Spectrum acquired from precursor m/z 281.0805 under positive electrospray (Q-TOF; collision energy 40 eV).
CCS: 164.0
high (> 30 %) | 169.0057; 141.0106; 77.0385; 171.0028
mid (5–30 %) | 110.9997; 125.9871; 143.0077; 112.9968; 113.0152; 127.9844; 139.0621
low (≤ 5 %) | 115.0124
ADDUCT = [M+H]+
FORMULA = C12H13ClN4O2
SMILES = COc1cc(C(=O)Nc2nc(C)nn2C)ccc1Cl
